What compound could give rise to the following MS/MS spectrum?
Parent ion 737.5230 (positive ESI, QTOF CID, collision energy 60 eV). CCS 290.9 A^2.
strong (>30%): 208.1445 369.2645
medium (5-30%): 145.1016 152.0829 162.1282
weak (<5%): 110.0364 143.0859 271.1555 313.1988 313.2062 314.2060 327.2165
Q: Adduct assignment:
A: [2M+H]+
Q: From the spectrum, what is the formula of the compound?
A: C22H32N4O
Q: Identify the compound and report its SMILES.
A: c1(C)ccc(CC2CN(C(=O)Nc3cnn(CC(C)C)c3C(C)C)C2)cc1
